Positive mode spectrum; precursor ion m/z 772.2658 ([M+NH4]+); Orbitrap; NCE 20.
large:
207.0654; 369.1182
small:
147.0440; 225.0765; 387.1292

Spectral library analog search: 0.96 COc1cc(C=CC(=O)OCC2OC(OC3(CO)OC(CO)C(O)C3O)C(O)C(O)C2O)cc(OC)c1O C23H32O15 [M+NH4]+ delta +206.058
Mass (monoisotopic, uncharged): 754.2320
Which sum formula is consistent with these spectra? C34H42O19
Precursor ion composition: C34H46NO19+
Fragment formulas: 369.1182 C17H21O9+, 207.0654 C11H11O4+
Biosynthetic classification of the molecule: Shikimates and Phenylpropanoids; Phenylpropanoids (C6-C3)
Anyone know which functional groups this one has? ester; phenol; alcohol; methoxy; glycoside; benzene ring
Compound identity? 3',6-Disinapoylsucrose
SMILES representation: COc1cc(C=CC(=O)OCC2OC(OC3(CO)OC(CO)C(O)C3OC(=O)C=Cc3cc(OC)c(O)c(OC)c3)C(O)C(O)C2O)cc(OC)c1O
Has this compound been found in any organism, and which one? Polygala tenuifolia, Raphanus sativus, Polygala sibirica and others
